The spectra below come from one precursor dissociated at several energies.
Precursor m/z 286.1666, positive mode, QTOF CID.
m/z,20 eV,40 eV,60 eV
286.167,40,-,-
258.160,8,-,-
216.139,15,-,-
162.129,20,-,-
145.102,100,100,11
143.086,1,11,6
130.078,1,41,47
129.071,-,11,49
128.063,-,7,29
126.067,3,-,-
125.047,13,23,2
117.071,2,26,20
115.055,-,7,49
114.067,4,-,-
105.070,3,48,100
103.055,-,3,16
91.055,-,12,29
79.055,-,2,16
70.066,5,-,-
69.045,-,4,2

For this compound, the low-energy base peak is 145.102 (C11H13+) and the high-energy base peak is 105.070 (C8H9+).
1. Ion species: [M+H]+
2. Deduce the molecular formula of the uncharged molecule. C15H19N5O
3. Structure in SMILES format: C1(c2ccc(C)cc2)CCCN1C(=O)CCc1nn[nH]n1
